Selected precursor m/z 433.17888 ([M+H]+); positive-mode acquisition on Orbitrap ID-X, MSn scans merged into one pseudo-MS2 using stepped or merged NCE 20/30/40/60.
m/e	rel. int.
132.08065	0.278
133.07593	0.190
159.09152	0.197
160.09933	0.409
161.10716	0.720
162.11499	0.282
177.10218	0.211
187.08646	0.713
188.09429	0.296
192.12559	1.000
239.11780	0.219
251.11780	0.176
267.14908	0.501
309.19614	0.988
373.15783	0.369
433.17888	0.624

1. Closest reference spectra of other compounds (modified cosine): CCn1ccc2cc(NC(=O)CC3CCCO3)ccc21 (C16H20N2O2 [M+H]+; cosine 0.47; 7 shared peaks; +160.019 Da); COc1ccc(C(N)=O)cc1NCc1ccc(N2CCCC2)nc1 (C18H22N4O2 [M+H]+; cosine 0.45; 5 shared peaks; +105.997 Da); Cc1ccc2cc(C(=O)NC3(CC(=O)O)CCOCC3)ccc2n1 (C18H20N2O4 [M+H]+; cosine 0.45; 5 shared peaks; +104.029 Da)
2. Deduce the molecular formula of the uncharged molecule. C22H28N2O5S
3. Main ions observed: 192.12559 C11H16N2O+; 187.08646 C11H11N2O+; 161.10716 C10H13N2+
4. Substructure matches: amide, methoxy, aniline nitrogen, sulfonamide, benzene ring
5. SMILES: CCCOc1ccc(S(=O)(=O)Nc2ccc3c(c2)N(C(=O)COC)CCC3)cc1C
